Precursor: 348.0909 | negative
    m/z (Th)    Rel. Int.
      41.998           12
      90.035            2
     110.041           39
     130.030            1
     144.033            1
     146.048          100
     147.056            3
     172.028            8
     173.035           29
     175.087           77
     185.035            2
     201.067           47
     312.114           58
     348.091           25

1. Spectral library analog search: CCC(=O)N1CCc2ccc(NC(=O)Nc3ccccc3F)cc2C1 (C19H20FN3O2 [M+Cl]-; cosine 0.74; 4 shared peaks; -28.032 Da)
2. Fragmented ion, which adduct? [M+Cl]-
3. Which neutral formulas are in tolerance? C13H25Cl2NO3 (+1.1 ppm), C9H20FN5O4S (-1.6 ppm), C17H16FN3O2 (-3.7 ppm), C10H21FN3O5P (+3.9 ppm), C15H15F4N3 (+4.1 ppm); 20 CHNOPSFCl formulas within 5 ppm
4. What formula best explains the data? C17H16FN3O2
5. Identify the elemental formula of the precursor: C17H16ClFN3O2-
6. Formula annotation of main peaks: 312.114 C17H15FN3O2-; 201.067 C11H9N2O2-; 175.087 C10H11N2O-; 173.035 C9H5N2O2-; 147.056 C8H7N2O-; 110.041 C6H5FN-; 41.998 CNO-
7. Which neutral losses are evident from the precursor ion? ClH (hydrogen chloride) to 312.114
8. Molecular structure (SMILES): CCN1C(=O)Cc2cc(NC(=O)Nc3ccc(F)cc3)ccc21
9. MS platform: Orbitrap ID-X, MSn scans merged into one pseudo-MS2
10. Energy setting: stepped or merged NCE 15/20/40/60
